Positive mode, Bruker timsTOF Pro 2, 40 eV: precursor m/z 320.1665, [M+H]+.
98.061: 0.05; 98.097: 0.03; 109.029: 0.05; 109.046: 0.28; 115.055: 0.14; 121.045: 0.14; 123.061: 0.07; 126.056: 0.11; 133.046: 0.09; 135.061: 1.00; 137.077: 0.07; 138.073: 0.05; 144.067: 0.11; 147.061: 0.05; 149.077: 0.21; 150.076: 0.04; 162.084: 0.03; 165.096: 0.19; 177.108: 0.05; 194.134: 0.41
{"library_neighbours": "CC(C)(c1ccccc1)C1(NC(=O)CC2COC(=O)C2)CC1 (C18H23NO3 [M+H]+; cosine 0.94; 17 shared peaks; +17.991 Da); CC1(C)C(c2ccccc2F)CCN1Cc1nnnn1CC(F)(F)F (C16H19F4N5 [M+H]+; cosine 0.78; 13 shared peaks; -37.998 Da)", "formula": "C18H22FNO3", "fragments": "194.134 C12H17FN+; 135.061 C9H8F+; 109.046 C7H6F+", "diagnostic_ions": "109.046 = fluorobenzyl", "name": "N-{1-[2-(4-fluorophenyl)propan-2-yl]cyclopropyl}-2-(5-oxooxolan-3-yl)acetamide", "smiles": "CC(C)(c1ccc(F)cc1)C1(NC(=O)CC2COC(=O)C2)CC1"}
